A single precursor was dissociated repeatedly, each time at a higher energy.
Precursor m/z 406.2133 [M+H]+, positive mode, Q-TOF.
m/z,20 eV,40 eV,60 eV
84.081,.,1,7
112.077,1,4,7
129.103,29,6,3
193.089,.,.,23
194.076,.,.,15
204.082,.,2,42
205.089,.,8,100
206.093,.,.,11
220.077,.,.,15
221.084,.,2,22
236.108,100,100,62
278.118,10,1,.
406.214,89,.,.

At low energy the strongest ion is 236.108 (C16H14NO+), but at high energy 205.089 (C15H11N+) outgrows it.
Question: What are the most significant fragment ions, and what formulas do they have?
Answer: 278.118 C18H16NO2+, 236.108 C16H14NO+, 221.084 C15H11NO+, 220.077 C15H10NO+, 205.089 C15H11N+, 204.082 C15H10N+, 193.089 C14H11N+, 129.103 C6H13N2O+
Question: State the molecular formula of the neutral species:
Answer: C24H27N3O3
Question: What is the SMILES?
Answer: COc1ccc(-c2[nH]c3ccccc3c2CCC(=O)N2CCCC(C(N)=O)C2)cc1
